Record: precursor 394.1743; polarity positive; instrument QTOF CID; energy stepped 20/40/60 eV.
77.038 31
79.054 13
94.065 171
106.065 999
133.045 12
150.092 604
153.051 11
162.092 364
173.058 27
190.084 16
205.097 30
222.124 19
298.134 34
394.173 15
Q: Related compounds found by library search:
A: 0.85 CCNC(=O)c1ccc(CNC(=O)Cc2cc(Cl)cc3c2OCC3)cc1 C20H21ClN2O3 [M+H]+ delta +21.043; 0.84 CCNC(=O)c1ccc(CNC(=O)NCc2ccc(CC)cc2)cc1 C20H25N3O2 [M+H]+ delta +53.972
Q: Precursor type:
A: [M+H]+
Q: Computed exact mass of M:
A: 393.1664
Q: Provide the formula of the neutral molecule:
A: C20H22F3N3O2
Q: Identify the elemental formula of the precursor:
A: C20H23F3N3O2+
Q: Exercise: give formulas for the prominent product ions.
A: 162.092 C10H12NO+, 150.092 C9H12NO+, 106.065 C7H8N+, 94.065 C6H8N+, 77.038 C6H5+
Q: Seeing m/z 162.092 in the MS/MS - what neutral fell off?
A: C10H11F3N2O
Q: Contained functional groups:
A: amide, urea, benzene ring, trifluoromethyl
Q: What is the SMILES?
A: CCNC(=O)c1ccc(CNC(=O)NC(C)c2ccc(C(F)(F)F)cc2)cc1
